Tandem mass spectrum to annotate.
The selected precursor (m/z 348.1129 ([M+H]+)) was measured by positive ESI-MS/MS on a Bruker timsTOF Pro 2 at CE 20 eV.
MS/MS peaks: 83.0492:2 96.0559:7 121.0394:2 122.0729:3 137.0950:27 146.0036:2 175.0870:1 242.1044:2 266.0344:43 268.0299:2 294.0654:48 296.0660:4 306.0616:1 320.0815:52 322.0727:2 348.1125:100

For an [M+H]+ ion, the uncharged species has mass 348.1129 - 1.0073 = 347.1056 Da.
Of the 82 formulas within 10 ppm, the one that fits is C15H17N5O3S (+1.2 ppm, RDBE 10).
Identify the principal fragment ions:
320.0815 C13H14N5O3S+, loss of ethylene (C2H4)
294.0654 C11H12N5O3S+, loss of C4H6
266.0344 C9H8N5O3S+, loss of C6H10
96.0559 C4H6N3+, loss of C11H12N2O3S
Suggested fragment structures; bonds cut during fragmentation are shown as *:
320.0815 *c1noc2ncc(S(=O)(=O)Nc3ccnn3CC3CC3)cc12
294.0654 *n1nccc1NS(=O)(=O)c1cnc2onc(CC)c2c1
266.0344 *c1noc2ncc(S(=O)(=O)Nc3ccnn3*)cc12
96.0559 *Cn1nccc1N*
Our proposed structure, CCc1noc2ncc(S(=O)(=O)Nc3ccnn3CC3CC3)cc12, matches the formula C15H17N5O3S.
